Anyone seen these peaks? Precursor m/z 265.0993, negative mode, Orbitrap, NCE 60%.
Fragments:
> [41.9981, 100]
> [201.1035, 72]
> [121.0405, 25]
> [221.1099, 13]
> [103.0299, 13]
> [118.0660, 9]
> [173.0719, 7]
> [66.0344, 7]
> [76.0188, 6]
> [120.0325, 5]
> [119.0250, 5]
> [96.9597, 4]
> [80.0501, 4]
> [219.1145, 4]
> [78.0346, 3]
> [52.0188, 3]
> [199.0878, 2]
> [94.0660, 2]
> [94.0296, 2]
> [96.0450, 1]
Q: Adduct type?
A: [M-H]-
Q: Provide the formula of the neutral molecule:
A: C13H15FN2O3
Q: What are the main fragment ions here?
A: 221.1099 C12H14FN2O-; 201.1035 C12H13N2O-; 173.0719 C10H9N2O-; 121.0405 C6H5N2O-; 103.0299 C6H3N2-; 76.0188 C5H2N-; 66.0344 C4H4N-; 41.9981 CNO-
Q: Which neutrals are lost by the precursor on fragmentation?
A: CO2 (carbon dioxide) to 221.1099
Q: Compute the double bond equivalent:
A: 7
Q: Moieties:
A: carboxylic acid; amide; pyridine
Q: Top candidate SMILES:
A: c1(C(=O)O)cncc(C(=O)NC2CCCCC2F)c1
